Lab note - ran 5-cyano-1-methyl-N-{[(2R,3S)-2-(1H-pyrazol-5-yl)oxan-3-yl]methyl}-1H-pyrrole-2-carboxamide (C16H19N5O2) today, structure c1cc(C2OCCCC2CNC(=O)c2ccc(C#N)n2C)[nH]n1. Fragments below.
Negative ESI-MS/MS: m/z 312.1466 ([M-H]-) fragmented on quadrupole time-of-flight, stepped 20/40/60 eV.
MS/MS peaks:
MAJOR (> 30 %): 121.0775, 151.0879, 312.1471 | MODERATE (5–30 %): 80.0383, 89.0152, 90.0231, 105.0464, 133.0769, 148.0518, 206.0938
